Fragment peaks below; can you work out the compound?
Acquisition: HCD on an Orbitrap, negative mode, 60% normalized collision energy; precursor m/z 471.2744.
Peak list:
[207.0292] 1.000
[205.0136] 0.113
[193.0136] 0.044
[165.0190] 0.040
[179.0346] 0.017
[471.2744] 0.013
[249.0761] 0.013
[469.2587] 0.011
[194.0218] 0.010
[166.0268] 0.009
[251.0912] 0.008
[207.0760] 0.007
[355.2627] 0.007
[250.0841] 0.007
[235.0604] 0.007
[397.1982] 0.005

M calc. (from [M-H]-): 471.2744 + 1.0073 = 472.2817 Da
Against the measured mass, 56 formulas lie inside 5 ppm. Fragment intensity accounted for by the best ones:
C21H43ClF2N4OS +0.5 ppm, 95%
C20H43F2N4O2PS +0.9 ppm, 95%
C26H42F2O3S -1.3 ppm, 95%
C28H40O6 -1.7 ppm, 99%
Formula C28H40O6 matches the most product ion signal (-1.7 ppm, 9 rings plus double bonds).
Fragment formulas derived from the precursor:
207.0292 C10H7O5-, loss of C18H32O
205.0136 C10H5O5-, loss of C18H34O
193.0136 C9H5O5-, loss of C19H34O
165.0190 C8H5O4-, loss of C20H34O2
Bond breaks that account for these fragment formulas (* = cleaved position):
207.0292 *CC(*)c1c(O)c(C=O)c(O)c(C=O)c1O
205.0136 *CC(*)c1c(O)c(C=O)c(O)c(C=O)c1O
193.0136 *C(*)c1c(O)c(C=O)c(O)c(C=O)c1O
Final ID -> CC(C)CC(c1c(O)c(C=O)c(O)c(C=O)c1O)C1(C)CCC2C1C1C(CCC2(C)O)C1(C)C | C28H40O6
What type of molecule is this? Lipids and lipid-like molecules > Prenol lipids > Sesquiterpenoids
Reported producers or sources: Eucalyptus globulus, Eucalyptus macrocarpa, among others
